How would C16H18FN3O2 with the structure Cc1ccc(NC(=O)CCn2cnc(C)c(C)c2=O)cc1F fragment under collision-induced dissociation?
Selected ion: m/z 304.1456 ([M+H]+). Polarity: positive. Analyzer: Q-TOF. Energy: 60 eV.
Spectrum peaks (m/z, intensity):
above 30% of base peak at m/z 97.0454,109.0454,124.0565.
5-30% at m/z 77.0389,83.0295,95.0298,98.0609,111.0486,125.0716,136.0567,137.0638.
below 5% at m/z 70.0651,104.0503,107.0611,117.0579,138.0722,152.0519,152.0882.
Ion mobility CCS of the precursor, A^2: 176.6
